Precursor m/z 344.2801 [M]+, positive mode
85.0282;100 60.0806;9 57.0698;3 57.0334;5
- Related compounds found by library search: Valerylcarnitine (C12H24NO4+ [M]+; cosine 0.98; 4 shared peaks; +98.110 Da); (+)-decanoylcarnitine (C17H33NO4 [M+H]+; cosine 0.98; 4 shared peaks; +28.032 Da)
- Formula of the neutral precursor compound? C19H38NO4+
- Deduce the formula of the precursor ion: C19H38NO4+
- Fingerprint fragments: 85.0282 = acylcarnitine marker; 60.0806 = protonated trimethylamine; 57.0698 = butyl cation
- Likely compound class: Fatty acid esters
- Biosynthetic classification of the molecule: Fatty acids / Fatty esters / Fatty acyl carnitines
- So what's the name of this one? Lauroylcarnitine
- SMILES: CCCCCCCCCCCC(=O)OC(CC(=O)O)C[N+](C)(C)C
- Organism(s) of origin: Homo sapiens
- Which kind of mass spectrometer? Orbitrap ID-X
- Energy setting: NCE 60%
